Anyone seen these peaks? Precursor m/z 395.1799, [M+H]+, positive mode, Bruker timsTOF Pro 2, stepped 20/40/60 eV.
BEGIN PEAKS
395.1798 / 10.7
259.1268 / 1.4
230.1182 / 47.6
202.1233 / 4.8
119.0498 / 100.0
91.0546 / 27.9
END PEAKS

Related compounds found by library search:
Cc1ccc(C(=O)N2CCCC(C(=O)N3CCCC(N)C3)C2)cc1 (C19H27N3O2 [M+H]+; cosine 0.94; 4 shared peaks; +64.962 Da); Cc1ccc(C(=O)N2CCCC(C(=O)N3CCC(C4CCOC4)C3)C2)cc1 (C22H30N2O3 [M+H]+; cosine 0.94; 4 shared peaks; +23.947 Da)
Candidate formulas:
C23H26N2O2S (+2.9 ppm), C22H28ClFO3 (+3.9 ppm), C18H26F4N2OS (+6.2 ppm), C14H28Cl2N8O (-9.4 ppm); 110 CHNOPSFCl formulas within 10 ppm
What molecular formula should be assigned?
C23H26N2O2S
For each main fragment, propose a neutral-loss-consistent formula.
230.1182 C14H16NO2+, 202.1233 C13H16NO+, 119.0498 C8H7O+, 91.0546 C7H7+
Predicted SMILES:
C=CCSc1ccccc1NC(=O)C1CCCN(C(=O)c2ccc(C)cc2)C1
